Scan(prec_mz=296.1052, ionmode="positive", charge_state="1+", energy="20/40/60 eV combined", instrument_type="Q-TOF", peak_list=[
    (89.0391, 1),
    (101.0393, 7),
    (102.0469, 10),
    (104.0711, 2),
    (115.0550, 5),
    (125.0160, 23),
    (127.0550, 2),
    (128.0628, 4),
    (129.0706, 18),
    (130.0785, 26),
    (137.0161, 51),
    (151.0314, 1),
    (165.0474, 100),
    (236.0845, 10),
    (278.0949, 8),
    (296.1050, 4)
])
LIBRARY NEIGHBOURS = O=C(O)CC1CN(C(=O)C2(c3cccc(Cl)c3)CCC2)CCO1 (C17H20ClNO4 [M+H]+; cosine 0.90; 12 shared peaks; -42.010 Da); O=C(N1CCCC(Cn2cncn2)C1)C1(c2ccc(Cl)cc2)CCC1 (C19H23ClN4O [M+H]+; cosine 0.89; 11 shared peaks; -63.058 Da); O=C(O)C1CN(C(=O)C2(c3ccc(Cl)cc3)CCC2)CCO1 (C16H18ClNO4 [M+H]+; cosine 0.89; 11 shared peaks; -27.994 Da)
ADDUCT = [M+H]+
CANDIDATE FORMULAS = C15H18ClNO3 (+1.4 ppm), C16H13F4N (-1.7 ppm), C13H17N3O3S (-3.9 ppm), C11H16F3N3OS (+4.4 ppm); 35 CHNOPSFCl formulas within 10 ppm
FORMULA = C15H18ClNO3
PRECURSOR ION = C15H19ClNO3+
FRAGMENTS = 165.0474 C10H10Cl+, 137.0161 C8H6Cl+, 130.0785 C10H10+, 129.0706 C10H9+, 125.0160 C7H6Cl+
SMILES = CC(CC(=O)O)NC(=O)C1(c2ccc(Cl)cc2)CCC1
